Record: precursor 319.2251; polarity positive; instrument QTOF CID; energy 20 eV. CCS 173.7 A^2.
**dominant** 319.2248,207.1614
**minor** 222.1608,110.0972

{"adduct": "[M+H]+", "neutral_mass": "318.2168", "formula": "C16H26N6O", "precursor_ion": "C16H27N6O+", "fragments": "207.1614 C11H19N4+", "rdbe": "7", "smiles": "Cc1nc(C)n(CC2CCCN(Cc3nnc(C(C)C)o3)C2)n1", "name": "3-[(3,5-dimethyl-1H-1,2,4-triazol-1-yl)methyl]-1-{[5-(propan-2-yl)-1,3,4-oxadiazol-2-yl]methyl}piperidine"}
